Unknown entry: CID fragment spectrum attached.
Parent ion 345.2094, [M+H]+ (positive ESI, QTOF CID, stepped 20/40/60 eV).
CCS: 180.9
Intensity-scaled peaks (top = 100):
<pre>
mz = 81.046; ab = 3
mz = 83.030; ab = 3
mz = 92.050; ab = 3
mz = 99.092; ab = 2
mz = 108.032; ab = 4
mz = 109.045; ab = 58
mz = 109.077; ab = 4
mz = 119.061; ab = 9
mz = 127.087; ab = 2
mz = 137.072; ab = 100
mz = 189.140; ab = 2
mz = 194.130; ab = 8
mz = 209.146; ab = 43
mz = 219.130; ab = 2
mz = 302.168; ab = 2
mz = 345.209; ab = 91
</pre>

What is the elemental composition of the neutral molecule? C19H25FN4O. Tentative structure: CCCc1[nH]ncc1C(=O)N1CCCN(Cc2ccc(F)cc2)CC1. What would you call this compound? 1-[(4-fluorophenyl)methyl]-4-(5-propyl-1H-pyrazole-4-carbonyl)-1,4-diazepane.
